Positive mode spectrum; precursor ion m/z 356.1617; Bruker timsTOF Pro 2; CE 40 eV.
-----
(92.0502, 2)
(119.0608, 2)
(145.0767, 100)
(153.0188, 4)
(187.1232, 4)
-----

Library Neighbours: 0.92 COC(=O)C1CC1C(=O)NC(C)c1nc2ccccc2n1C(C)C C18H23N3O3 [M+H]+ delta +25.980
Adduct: [M+H]+
Neutral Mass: 355.1532
Formula: C19H21N3O4
Groups: ester; amide; methoxy; benzene ring; furan; imidazole
Smiles: COC(=O)c1coc(C(=O)NC(C)c2nc3ccccc3n2C(C)C)c1
